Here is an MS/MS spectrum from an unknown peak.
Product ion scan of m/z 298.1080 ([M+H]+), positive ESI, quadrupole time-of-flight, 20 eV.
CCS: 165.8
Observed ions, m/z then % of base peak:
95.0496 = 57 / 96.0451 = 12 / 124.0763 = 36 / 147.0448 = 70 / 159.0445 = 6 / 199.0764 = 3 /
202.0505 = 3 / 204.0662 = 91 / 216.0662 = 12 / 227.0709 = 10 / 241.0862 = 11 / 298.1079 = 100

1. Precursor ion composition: C17H16NO4+
2. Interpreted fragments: 216.0662 C12H10NO3+; 204.0662 C11H10NO3+; 202.0505 C11H8NO3+; 147.0448 C9H7O2+; 124.0763 C7H10NO+; 95.0496 C6H7O+
3. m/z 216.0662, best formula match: C12H10NO3+
4. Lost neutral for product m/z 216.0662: C5H6O
5. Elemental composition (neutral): C17H15NO4
6. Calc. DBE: 11
7. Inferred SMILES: Cc1ccc(CN(C)C(=O)c2cc(=O)c3ccccc3o2)o1
